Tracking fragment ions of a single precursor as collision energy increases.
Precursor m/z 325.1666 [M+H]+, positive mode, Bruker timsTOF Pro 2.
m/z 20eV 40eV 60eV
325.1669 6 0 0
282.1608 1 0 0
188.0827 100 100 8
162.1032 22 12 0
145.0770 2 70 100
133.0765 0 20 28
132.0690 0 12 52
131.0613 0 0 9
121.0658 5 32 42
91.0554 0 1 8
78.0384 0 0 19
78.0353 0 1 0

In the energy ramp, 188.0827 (C10H10N3O+) starts as the base peak and 145.0770 (C9H9N2+) ends as it.
FRAGMENTS: 188.0827 C10H10N3O+, 162.1032 C9H12N3+, 145.0770 C9H9N2+, 133.0765 C8H9N2+, 132.0690 C8H8N2+, 121.0658 C8H9O+
FORMULA: C18H20N4O2
SMILES: COc1ccc(CNC(=O)NCCc2cn3ccccc3n2)cc1
NAME: 3-(2-{imidazo[1,2-a]pyridin-2-yl}ethyl)-1-[(4-methoxyphenyl)methyl]urea
